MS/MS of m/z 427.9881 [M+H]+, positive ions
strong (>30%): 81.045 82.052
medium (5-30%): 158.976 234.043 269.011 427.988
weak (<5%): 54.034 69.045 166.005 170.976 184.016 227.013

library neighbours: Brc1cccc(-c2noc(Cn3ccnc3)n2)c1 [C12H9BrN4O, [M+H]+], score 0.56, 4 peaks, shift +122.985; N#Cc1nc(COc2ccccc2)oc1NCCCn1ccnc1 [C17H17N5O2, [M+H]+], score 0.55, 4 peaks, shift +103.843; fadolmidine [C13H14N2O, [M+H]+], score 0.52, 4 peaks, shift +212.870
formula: C18H13Cl4N3O
class: Benzene and substituted derivatives / Halobenzenes
smiles: c1c(Cl)ccc(C(Cn2ccnc2)=NOCc2ccc(Cl)cc2Cl)c1Cl
name: oxiconazole
instrument: Orbitrap ID-X
collision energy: stepped or merged NCE 20/30/60
